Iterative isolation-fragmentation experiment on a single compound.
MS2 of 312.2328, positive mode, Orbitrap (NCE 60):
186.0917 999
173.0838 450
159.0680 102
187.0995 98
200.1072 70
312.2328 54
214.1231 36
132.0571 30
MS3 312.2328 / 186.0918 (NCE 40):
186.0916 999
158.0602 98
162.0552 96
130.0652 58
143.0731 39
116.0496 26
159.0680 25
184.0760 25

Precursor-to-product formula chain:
C21H30NO+, minus C9H18 gives C12H12NO+
Adduct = [M+H]+
Formula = C21H29NO
Class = Quinolines and derivatives / Quinolones and derivatives
Smiles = CCCCC=CCCCCCc1cc(=O)c2ccccc2n1C
Name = (Z)-1-Methyl-2-(undec-6-enyl)quinolin-4(1H)-one
